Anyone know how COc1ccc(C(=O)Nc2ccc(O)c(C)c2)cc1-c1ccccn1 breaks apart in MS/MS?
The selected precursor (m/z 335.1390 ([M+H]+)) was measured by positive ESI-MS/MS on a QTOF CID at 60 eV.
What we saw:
122.0612:5[C7H8NO+] 141.0580:22[C10H7N+] 142.0659:25[C10H8N+] 154.0660:8[C11H8N+] 168.0451:12[C11H6NO+] 169.0534:100[C11H7NO+] 184.0765:8[C12H10NO+] 198.0561:14[C12H8NO2+]
